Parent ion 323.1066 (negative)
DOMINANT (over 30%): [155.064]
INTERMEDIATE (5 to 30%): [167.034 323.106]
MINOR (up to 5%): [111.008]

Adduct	[M-H]-
Formula	C15H20N2O4S
Fragments	167.034 C8H7O4-; 155.064 C7H11N2S-; 111.008 C5H3O3-
Smiles	CC(C)(C)c1csc(NC(=O)C2C3CCC(O3)C2C(=O)O)n1
Name	3-[(4-tert-butyl-1,3-thiazol-2-yl)carbamoyl]-7-oxabicyclo[2.2.1]heptane-2-carboxylic acid
Instrument	Orbitrap ID-X
Collision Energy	NCE 15
